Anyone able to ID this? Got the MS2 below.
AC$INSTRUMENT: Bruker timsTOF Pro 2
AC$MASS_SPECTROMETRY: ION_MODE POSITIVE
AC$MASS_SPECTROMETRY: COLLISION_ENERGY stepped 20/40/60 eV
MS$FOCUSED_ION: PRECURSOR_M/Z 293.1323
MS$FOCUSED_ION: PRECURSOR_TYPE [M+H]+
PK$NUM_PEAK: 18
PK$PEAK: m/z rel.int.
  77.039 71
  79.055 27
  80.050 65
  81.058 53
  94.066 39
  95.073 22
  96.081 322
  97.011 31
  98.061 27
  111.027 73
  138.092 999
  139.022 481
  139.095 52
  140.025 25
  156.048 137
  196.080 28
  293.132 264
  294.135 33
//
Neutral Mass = 292.1245
Precursor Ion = C15H21N2O2S+
Fragments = 139.022 C7H7OS+; 138.092 C8H12NO+; 96.081 C6H10N+
Formula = C15H20N2O2S
Rdbe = 7
Groups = amide, thiophene
Name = N-[2-(3,5-dimethyl-1,2-oxazol-4-yl)propan-2-yl]-3-ethylthiophene-2-carboxamide
Smiles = CCc1ccsc1C(=O)NC(C)(C)c1c(C)noc1C
